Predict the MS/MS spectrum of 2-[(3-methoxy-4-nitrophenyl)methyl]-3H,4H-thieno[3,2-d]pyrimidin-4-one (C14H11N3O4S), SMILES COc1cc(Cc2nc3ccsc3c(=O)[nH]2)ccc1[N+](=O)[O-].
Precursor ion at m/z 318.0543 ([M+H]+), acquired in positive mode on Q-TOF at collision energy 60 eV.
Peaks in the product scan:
91.0543 84
98.0062 35
110.0058 17
117.0578 19
119.0495 55
124.9935 18
126.0013 59
132.0448 22
135.0013 100
135.9856 47
138.0012 64
165.0120 42
214.0319 22
226.0318 29
240.0364 16
241.0425 73
243.0585 19
271.0524 16
CCS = 174.6
